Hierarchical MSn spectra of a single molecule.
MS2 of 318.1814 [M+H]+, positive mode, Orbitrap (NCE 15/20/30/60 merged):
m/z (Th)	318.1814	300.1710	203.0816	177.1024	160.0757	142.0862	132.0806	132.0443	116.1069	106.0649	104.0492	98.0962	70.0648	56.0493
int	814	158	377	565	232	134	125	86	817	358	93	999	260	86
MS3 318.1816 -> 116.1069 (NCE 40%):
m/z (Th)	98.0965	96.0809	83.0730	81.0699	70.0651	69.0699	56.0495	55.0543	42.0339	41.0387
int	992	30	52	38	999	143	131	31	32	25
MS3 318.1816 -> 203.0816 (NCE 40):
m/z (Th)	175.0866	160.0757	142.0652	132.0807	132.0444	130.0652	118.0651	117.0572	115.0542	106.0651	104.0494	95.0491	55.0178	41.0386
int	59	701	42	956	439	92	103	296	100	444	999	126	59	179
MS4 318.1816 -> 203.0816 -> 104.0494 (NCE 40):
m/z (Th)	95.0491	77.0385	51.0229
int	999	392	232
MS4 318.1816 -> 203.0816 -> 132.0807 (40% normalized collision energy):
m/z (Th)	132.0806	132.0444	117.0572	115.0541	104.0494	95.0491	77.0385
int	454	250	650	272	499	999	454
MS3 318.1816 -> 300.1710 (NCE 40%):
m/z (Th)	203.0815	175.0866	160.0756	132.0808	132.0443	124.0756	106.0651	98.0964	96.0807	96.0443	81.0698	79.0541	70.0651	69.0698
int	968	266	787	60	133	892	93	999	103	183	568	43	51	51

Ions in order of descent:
C17H24N3O3+ -(C11H10N2O2)-> C6H14NO+
C17H24N3O3+ -(C6H13NO)-> C11H11N2O2+ -(C4H5NO2)-> C7H6N+
C17H24N3O3+ -(C6H13NO)-> C11H11N2O2+ -(C2HNO2)-> C9H10N+
C17H24N3O3+ -(H2O)-> C17H22N3O2+
formula: C17H23N3O3
smiles: CC1(O)CCCN(C(=O)NC2CCN(c3ccccc3)C2=O)C1
